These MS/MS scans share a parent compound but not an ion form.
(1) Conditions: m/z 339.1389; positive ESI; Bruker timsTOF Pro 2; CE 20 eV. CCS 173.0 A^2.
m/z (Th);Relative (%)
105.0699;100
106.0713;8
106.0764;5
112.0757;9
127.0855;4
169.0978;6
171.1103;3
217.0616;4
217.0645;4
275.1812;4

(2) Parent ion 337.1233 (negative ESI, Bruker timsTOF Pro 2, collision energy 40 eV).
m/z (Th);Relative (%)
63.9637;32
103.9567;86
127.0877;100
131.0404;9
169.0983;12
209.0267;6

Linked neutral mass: 338.1316 from 339.1389 as [M+H]+; 338.1306 from 337.1233 as [M-H]-
Which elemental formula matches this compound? C16H22N2O4S
Annotate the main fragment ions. from the [M-H]- precursor, 169.0983 C8H13N2O2-, 131.0404 C5H9NOS-, 127.0877 C6H11N2O-, 103.9567 C2O3S-, 63.9637 O2S-
Tentative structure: Cc1ccccc1CS(=O)(=O)CC(=O)N1CCC(C(N)=O)CC1
